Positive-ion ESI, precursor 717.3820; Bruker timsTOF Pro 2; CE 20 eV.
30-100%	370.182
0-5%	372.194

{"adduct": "[2M+Na]+", "formula": "C17H25N5O3"}
